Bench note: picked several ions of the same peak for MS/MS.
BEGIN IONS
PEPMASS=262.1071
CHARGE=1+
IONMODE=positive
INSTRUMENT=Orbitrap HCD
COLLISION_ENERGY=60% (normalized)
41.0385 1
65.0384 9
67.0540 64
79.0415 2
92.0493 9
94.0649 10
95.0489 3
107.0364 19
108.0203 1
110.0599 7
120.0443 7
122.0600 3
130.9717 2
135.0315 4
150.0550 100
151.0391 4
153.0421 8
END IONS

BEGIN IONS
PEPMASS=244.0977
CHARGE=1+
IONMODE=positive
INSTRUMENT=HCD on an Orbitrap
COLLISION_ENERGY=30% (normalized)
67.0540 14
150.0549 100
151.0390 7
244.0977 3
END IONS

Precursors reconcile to 261.0998 from 262.1071 as [M+H]+, 261.1010 from 244.0977 as [M+H-H2O]+.
- Formula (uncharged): C14H15NO4
- Key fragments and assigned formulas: from the [M+H-H2O]+ precursor, 151.0390 C8H7O3+; 150.0549 C8H8NO2+; 67.0540 C5H7+
- Any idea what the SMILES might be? C1=CCC(C(=O)Nc2ccc(C(=O)O)c(OC)c2)C1
- Putative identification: 4-(cyclopent-3-ene-1-amido)-2-methoxybenzoic acid
